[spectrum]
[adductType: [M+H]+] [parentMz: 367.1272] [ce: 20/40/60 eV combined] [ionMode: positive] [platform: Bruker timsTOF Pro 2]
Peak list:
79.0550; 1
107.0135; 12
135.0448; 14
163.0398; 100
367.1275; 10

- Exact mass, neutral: 366.1191
- Determine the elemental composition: C18H17F3N2O3
- Assign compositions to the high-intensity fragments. 163.0398 C9H7O3+
- The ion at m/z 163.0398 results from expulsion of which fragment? C9H11F3N2
- Groups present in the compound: amide, aniline nitrogen, benzene ring, trifluoromethyl
- SMILES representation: CN(C)c1ccc(C(F)(F)F)cc1NC(=O)c1ccc2c(c1)OCCO2
- Give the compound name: N-[2-(dimethylamino)-5-(trifluoromethyl)phenyl]-2,3-dihydro-1,4-benzodioxine-6-carboxamide
